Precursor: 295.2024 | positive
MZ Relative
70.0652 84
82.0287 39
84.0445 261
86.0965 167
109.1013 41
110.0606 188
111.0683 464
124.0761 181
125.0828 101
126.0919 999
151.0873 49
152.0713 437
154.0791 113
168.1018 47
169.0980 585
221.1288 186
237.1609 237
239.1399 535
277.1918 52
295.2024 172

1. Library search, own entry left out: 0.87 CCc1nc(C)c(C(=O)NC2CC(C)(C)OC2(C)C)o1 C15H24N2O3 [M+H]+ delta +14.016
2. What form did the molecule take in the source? [M+H]+
3. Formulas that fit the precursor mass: C16H26N2O3 (+2.7 ppm), C14H31O4P (-3.0 ppm), C15H31ClO3 (-3.6 ppm); 14 CHNOPSFCl formulas within 10 ppm
4. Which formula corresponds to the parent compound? C16H26N2O3
5. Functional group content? amide
6. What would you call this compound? 4-methyl-2-(propan-2-yl)-N-(2,2,5,5-tetramethyloxolan-3-yl)-1,3-oxazole-5-carboxamide
7. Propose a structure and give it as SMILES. Cc1nc(C(C)C)oc1C(=O)NC1CC(C)(C)OC1(C)C
8. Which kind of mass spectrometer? Bruker timsTOF Pro 2
9. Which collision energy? 40 eV
10. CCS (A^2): 180.8
